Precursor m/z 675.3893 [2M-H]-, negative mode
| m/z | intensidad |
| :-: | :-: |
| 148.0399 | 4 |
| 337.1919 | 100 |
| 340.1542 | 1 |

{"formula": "C21H26N2O2", "precursor_ion": "C42H51N4O4-", "smiles": "CC1(C)CCc2ccccc2C(NC(=O)CCc2ccc(=O)[nH]c2)C1", "instrument": "Bruker timsTOF Pro 2", "collision_energy": "40 eV", "ccs": "258.8"}
